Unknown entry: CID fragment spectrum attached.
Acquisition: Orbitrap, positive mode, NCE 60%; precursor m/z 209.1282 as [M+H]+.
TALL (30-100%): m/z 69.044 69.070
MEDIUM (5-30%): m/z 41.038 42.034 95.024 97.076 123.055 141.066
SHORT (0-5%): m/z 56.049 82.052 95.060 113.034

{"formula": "C11H16N2O2", "rdbe": "5", "smiles": "c1nn(C2CCCC2)c(CC)c1C(=O)O"}
